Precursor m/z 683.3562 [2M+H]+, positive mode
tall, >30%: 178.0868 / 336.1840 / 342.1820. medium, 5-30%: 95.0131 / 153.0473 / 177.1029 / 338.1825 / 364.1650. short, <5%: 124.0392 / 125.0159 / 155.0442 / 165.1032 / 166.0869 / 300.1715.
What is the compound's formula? C19H23N3O3. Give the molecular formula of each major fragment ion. 342.1820 C19H24N3O3+; 178.0868 C10H12NO2+; 177.1029 C10H13N2O+. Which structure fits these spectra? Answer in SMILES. c1occc1C(=O)N1CCC(Nc2ccc(C)c(NC(C)=O)c2)CC1. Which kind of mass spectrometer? Bruker timsTOF Pro 2. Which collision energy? stepped 20/40/60 eV. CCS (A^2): 258.0.
